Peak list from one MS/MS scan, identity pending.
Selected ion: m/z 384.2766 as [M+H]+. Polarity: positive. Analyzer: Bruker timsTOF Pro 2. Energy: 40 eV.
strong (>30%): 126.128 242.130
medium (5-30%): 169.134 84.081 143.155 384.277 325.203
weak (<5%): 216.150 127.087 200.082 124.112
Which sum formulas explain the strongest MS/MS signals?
242.130 C14H16N3O+, 169.134 C9H17N2O+, 143.155 C8H19N2+, 126.128 C8H16N+, 84.081 C5H10N+
Annotation, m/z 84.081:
C5H10N+
From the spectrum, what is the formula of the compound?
C22H33N5O
How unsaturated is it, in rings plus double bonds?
9
Annotation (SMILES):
Cc1ccccc1-n1ncc(NC(=O)NC2CCN(C(C)C)CC2)c1C(C)C
